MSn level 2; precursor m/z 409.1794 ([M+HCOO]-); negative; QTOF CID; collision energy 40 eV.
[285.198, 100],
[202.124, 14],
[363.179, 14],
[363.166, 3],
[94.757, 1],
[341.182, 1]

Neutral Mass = 364.1821
Formula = C19H28N2O3S
Precursor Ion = C20H29N2O5S-
Fragments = 285.198 C18H25N2O-, 202.124 C13H16NO-
